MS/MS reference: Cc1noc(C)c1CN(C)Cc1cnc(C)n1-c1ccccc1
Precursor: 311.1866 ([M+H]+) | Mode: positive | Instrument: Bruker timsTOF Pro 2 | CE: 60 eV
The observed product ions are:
118.0656	100
91.0549	87
159.0921	87
117.0579	48
171.0921	17
68.0503	15
130.0659	14
110.0606	9
103.0549	8
77.0394	6
96.0689	6
95.0609	4
106.0653	2
132.0812	2
Ion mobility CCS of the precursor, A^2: 170.9
